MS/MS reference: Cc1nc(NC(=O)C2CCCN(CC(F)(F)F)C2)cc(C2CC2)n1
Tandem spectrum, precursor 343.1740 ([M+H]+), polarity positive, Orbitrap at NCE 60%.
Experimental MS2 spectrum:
# Mass,INTENSITY (%),Annotation
42.0337,2.4,C2H4N+
68.0492,3.9,C4H6N+
82.0649,4.5,C5H8N+
92.0491,3.2,C6H6N+
109.0758,13.3,C6H9N2+
138.0524,4.4,C5H7F3N+
150.1025,100.0,C8H12N3+
162.1027,3.5,C9H12N3+
166.0839,12.6,C7H11F3N+
